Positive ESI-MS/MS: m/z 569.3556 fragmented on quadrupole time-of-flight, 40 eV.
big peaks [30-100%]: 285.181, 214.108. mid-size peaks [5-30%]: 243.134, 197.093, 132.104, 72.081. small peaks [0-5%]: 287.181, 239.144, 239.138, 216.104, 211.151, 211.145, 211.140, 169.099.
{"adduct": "[2M+H]+", "formula": "C14H24N2O4", "smiles": "CCOC(=O)CN(CC)C(=O)C1CC(=O)N(C(C)C)C1"}
